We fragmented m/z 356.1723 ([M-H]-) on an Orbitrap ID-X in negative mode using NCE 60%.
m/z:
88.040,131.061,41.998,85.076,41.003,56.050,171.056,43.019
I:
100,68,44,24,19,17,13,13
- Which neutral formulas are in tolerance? C10H27N7O5S (+0.4 ppm), C18H23N5O3 (-1.4 ppm), C13H23F4N5O2 (+2.2 ppm), C15H29F2NO4S (+2.9 ppm); 23 CHNOPSFCl formulas within 5 ppm
- Elemental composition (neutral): C18H23N5O3
- Fragmentation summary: 171.056 C10H7N2O-; 131.061 C8H7N2-; 88.040 C3H6NO2-; 85.076 C4H9N2-; 56.050 C3H6N-; 43.019 C2H3O-; 41.998 CNO-; 41.003 C2HO-
- Predicted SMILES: Cc1ccn(-c2ccccc2NC(=O)N2CCN(C(=O)C(C)O)CC2)n1
